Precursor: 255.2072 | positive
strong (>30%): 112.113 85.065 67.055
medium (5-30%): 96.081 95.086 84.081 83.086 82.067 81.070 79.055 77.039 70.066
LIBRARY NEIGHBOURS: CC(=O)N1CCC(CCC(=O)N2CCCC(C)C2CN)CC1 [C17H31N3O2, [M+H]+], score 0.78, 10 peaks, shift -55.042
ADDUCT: [M+H]+
CANDIDATE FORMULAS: C14H26N2O2 (+1.9 ppm), C7H23FN8O (+8.0 ppm)
FORMULA: C14H26N2O2
PRECURSOR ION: C14H27N2O2+
RDBE: 3
GROUPS: amide, primary amine, piperidine
SMILES: CC1CCCN(C(=O)CC2CCCCO2)C1CN
NAME: 1-[2-(aminomethyl)-3-methylpiperidin-1-yl]-2-(oxan-2-yl)ethan-1-one
INSTRUMENT: Bruker timsTOF Pro 2
COLLISION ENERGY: 60 eV
CCS: 165.2
